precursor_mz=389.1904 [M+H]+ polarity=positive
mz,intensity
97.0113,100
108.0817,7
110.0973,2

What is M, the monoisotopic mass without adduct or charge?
388.1821
Write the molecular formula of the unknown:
C21H28N2O3S
Best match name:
(2R)-N-{6-cyclopropanecarbonyl-6-azaspiro[2.5]octan-1-yl}-N-[(thiophen-3-yl)methyl]oxolane-2-carboxamide
Assigned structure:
O=C(C1CC1)N1CCC2(CC1)CC2N(Cc1ccsc1)C(=O)C1CCCO1
Which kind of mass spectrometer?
Bruker timsTOF Pro 2
Which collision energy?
60 eV
Collision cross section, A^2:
187.9
